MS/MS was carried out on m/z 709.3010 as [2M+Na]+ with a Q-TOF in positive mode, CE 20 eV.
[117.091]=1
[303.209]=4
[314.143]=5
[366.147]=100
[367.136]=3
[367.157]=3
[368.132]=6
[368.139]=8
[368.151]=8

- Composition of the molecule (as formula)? C15H25N3O4S
- What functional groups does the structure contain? methoxy; sulfonamide; pyrazole
- Structure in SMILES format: COC1CCC(C)(CNS(=O)(=O)c2cnn3c2OCCC3)CC1
